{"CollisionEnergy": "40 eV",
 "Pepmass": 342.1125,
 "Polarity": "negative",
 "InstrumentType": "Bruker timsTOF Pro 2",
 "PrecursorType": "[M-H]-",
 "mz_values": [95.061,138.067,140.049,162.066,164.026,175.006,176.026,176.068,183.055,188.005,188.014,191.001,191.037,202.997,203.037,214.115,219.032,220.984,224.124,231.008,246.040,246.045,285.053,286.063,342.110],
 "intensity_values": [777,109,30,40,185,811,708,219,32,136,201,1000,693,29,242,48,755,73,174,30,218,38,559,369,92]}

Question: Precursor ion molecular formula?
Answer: C17H17ClN5O-
Question: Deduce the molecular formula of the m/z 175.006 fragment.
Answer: C9H4ClN2-
Question: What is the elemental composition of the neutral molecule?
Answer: C17H18ClN5O
Question: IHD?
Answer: 11
Question: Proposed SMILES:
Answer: CCc1c(NC(=O)c2cc(C)nn2C)cnn1-c1cccc(Cl)c1
Question: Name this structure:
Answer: N-[1-(3-chlorophenyl)-5-ethyl-1H-pyrazol-4-yl]-1,3-dimethyl-1H-pyrazole-5-carboxamide
